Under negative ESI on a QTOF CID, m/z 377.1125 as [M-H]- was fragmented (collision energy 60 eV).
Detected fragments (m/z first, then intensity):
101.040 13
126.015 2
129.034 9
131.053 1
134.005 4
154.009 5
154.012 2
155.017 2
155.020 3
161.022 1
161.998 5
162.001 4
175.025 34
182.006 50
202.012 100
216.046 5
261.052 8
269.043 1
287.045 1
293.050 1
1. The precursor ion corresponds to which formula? C19H16F3N2O3-
2. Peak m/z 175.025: C7H4F3NO-
3. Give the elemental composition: C19H17F3N2O3
4. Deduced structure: c1ccc2oc(C(=O)Nc3ccc(O)c(C(F)(F)F)c3)c(CN(C)C)c2c1
5. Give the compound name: 3-[(dimethylamino)methyl]-N-[4-hydroxy-3-(trifluoromethyl)phenyl]-1-benzofuran-2-carboxamide
